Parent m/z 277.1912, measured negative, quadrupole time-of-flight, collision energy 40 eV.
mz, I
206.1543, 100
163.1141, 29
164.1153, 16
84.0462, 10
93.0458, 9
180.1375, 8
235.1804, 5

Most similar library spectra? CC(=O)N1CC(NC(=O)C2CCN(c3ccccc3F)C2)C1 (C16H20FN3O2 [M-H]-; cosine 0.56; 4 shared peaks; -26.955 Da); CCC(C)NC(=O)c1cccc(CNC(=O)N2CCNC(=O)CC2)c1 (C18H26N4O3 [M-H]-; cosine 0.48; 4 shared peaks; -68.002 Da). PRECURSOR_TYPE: [M-H]-. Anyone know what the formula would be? C16H26N2O2. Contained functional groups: amide. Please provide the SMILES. CC(=O)N1CC(NC(=O)CC(C2CCC2)C2CCC2)C1.
